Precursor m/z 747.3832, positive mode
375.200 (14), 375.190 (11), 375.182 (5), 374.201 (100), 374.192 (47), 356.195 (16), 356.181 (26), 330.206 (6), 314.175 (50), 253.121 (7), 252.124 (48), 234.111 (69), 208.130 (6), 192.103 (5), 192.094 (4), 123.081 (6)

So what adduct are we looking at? [2M+H]+. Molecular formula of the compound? C21H27NO5. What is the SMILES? C(=O)(CC1C=CCCC1)N1CCc2cc(OC)c(OC)cc2C1CC(=O)O. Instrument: Bruker timsTOF Pro 2. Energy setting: 40 eV. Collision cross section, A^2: 286.3.
